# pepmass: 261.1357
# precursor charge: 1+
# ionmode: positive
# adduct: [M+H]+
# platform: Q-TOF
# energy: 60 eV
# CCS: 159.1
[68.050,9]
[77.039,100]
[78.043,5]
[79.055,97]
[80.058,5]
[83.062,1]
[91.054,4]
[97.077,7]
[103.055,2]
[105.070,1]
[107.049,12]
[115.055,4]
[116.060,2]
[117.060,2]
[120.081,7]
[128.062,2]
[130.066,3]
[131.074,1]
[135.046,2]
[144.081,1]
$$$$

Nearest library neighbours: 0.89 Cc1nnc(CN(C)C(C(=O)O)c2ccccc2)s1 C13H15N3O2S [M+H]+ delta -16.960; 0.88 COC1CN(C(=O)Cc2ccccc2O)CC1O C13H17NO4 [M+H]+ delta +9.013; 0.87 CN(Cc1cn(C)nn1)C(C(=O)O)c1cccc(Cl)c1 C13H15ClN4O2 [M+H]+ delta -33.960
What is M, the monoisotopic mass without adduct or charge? 260.1273
Chemical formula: C13H16N4O2
Key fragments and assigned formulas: 107.049 C7H7O+, 79.055 C6H7+, 77.039 C6H5+
Substructure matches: carboxylic acid, tertiary amine, benzene ring
Proposed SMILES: c1cccc(C(C(=O)O)N(C)Cc2cn(C)nn2)c1
